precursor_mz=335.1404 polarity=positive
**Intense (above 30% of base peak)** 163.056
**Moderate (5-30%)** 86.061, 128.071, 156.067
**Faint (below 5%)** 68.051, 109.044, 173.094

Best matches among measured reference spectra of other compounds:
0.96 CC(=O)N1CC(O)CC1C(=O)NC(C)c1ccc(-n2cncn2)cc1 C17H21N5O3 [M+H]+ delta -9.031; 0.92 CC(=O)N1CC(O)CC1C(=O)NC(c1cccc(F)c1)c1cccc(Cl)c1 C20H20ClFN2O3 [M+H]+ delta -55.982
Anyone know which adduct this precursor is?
[M+H]+
Monoisotopic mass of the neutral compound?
334.1329
Formula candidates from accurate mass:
C17H19FN2O4 (+0.7 ppm), C9H23FN4O6S (+2.7 ppm), C11H24ClFN2O6 (+7.3 ppm), C15H18F4N2O2 (+8.0 ppm); 63 CHNOPSFCl formulas within 10 ppm
Deduce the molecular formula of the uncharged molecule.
C17H19FN2O4
SMILES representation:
CC(=O)N1CC(O)CC1C(=O)NCc1oc2ccc(F)cc2c1C
Structure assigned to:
(2R,4R)-1-acetyl-N-[(5-fluoro-3-methyl-1-benzofuran-2-yl)methyl]-4-hydroxypyrrolidine-2-carboxamide
Instrument:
Bruker timsTOF Pro 2
Collision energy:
20 eV
CCS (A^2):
179.3
